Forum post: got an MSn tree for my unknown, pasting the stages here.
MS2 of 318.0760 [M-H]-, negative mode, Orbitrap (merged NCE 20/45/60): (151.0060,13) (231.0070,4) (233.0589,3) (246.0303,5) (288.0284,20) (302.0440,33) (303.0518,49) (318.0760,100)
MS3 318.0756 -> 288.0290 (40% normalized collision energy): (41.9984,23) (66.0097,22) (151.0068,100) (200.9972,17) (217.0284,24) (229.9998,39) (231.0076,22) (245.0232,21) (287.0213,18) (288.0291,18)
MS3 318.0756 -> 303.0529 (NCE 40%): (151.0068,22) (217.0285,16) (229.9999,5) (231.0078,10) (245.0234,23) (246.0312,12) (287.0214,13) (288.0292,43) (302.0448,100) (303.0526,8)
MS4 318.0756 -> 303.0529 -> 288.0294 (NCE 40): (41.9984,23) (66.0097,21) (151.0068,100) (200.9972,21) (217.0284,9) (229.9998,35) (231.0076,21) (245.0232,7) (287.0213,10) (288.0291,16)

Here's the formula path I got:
C14H13ClN5O2- -(C2H6)-> C12H7ClN5O2-
C14H13ClN5O2- -(CH3)-> C13H10ClN5O2- -(CH3)-> C12H7ClN5O2-
FORMULA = C14H14ClN5O2
SMILES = Cn1c(=O)c2c(nc(Nc3cccc(Cl)c3)n2C)n(C)c1=O
